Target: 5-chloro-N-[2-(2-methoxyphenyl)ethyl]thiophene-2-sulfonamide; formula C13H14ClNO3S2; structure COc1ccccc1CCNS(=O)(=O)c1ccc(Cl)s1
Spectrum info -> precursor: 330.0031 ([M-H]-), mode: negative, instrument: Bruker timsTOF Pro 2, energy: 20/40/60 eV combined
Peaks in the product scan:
294.027 100 C13H12NO3S2-
330.004 90 C13H13ClNO3S2-
80.981 29 C4HS-
116.957 16 C4H2ClS-
106.043 5
180.918 4 C4H2ClO2S2-
94.984 4
195.931 3 C4H3ClNO2S2-
159.953 3 C4H2NO2S2-
79.972 2 C4S-
Collision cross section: 170.5
